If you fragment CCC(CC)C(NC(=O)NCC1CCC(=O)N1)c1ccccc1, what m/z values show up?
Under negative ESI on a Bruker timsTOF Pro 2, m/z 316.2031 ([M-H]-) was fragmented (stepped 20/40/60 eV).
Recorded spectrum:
[113.073,100] [316.202,10] [111.056,8] [139.050,6] [84.045,5]
